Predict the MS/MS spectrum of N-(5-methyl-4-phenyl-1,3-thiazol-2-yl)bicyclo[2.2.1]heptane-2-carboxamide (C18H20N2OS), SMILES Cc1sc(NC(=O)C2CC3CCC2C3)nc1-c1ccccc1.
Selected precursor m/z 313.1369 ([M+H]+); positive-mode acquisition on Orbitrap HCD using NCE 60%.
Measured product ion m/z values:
67.054[0.07]
95.085[0.82]
149.042[0.11]
191.064[1.00]
